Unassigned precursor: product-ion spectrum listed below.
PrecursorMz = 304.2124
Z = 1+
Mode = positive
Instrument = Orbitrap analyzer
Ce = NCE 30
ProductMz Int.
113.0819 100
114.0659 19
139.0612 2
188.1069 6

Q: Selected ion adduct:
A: [M+H]+
Q: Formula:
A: C16H25N5O
Q: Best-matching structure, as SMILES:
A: C12CC3CC(C1)C(CNC(=O)NCc1ncn(C)n1)C(C3)C2
Q: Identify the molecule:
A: 1-[(adamantan-2-yl)methyl]-3-[(1-methyl-1H-1,2,4-triazol-3-yl)methyl]urea
